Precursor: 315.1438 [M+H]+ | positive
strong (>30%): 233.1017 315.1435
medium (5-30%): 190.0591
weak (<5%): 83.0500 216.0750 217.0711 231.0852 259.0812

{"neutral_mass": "314.1354", "formula": "C14H17F3N4O", "precursor_ion": "C14H18F3N4O+", "fragments": "233.1017 C9H12F3N4+, 190.0591 C7H7F3N3+", "smiles": "C1CN(c2nccc(C(F)(F)F)n2)CCN1C(=O)CCC=C", "instrument": "Bruker timsTOF Pro 2", "collision_energy": "20 eV", "ccs": "173.1"}
